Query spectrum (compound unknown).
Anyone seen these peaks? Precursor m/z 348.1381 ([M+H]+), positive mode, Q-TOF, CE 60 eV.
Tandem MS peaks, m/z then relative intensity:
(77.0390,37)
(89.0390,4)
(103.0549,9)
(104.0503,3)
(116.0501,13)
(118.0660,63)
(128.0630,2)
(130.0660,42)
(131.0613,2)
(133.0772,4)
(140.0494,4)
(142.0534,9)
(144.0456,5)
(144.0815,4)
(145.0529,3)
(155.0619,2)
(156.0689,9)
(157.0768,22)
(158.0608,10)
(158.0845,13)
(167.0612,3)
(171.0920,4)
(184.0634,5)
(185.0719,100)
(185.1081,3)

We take [M+H]+, so the intact neutral weighs 348.1381 - 1.0073 = 347.1308 Da.
Elemental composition C17H21N3O3S (+1.3 ppm, RDBE 9), picked from 71 formulas within 10 ppm.
How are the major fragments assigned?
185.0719 C11H9N2O+, loss of C6H13NO2S
184.0634 C11H8N2O+, loss of C6H14NO2S
158.0845 C10H10N2+, loss of C7H12NO3S
157.0768 C10H9N2+, loss of C7H13NO3S
140.0494 C10H6N+, loss of C7H16N2O3S
77.0390 C6H5+, loss of C11H17N3O3S; phenyl
Fragment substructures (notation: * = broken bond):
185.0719 *C(=O)c1cnn(-c2ccccc2)c1C
184.0634 *C(=O)c1cnn(-c2ccccc2)c1C
158.0845 *c1cnn(-c2ccccc2)c1C
157.0768 *c1cnn(-c2ccccc2)c1C
These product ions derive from n1(-c2ccccc2)ncc(C(=O)N2CCS(=O)(=O)C(C)(C)C2)c1C, molecular formula C17H21N3O3S.
